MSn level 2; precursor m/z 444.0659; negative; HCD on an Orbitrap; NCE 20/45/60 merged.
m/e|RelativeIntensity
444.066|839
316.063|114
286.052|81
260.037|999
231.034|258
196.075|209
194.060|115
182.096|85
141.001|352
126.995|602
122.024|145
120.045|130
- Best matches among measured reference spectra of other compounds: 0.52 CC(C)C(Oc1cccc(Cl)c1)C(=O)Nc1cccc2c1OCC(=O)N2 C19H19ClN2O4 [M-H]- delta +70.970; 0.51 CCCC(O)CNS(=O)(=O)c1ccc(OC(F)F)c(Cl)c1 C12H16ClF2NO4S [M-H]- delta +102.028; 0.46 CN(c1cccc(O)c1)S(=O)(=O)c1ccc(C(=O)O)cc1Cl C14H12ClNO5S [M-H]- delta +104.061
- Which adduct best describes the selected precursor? [M-H]-
- Empirical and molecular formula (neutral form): C22H20ClNO5S
- What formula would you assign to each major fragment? 141.001 C6H5O2S-; 120.045 C7H6NO-
- Calculate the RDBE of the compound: 13
- Title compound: N-(3-{4-[(4-chlorophenoxy)methyl]-1,3-dioxolan-2-yl}phenyl)benzenesulfonamide
- Tentative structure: O=S(=O)(Nc1cccc(C2OCC(COc3ccc(Cl)cc3)O2)c1)c1ccccc1
